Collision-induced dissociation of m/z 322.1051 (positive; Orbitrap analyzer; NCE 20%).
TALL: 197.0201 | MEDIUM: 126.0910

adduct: [M+H]+
candidate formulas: C10H14F3N7S (-1.6 ppm), C15H19N3OS2 (+2.7 ppm), C13H16N5O3P (-3.9 ppm); 34 CHNOPSFCl formulas within 5 ppm
formula: C15H19N3OS2
groups: amide; secondary amine; pyrrolidine; thiophene; thiazole
smiles: Cc1ccc(-c2csc(NC(=O)CCC3CCNC3)n2)s1
name: N-[4-(5-methylthiophen-2-yl)-1,3-thiazol-2-yl]-3-(pyrrolidin-3-yl)propanamide
